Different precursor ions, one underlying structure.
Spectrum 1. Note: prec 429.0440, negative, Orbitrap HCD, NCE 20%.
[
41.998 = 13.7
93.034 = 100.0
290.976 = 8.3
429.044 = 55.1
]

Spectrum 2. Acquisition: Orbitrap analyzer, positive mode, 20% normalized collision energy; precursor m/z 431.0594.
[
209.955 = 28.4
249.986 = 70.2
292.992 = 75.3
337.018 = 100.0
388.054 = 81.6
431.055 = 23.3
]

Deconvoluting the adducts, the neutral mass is 430.0513 from 429.0440 as [M-H]-, 430.0521 from 431.0594 as [M+H]+.
Provide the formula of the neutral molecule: C20H19BrN2O4
Peak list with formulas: from the [M-H]- precursor, 290.976 C12H8BrN2O2-; 93.034 C6H5O-; 41.998 CNO-
Which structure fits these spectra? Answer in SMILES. CC1=C(C(=O)OCCOc2ccccc2)C(c2ccc(Br)cc2)NC(=O)N1
